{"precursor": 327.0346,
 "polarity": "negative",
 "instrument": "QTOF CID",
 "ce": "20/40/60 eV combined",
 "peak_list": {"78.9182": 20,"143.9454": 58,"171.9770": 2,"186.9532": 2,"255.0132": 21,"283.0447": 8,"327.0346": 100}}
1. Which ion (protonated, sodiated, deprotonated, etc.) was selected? [M-H]-
2. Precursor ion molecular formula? C13H16BrN2O3-
3. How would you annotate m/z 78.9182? Br-
4. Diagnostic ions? 78.9182 = bromide
5. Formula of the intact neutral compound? C13H17BrN2O3
6. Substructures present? carboxylic acid; amide; piperidine; aryl bromide
7. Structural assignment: CCn1cc(Br)cc1C(=O)N1CCC(C(=O)O)CC1
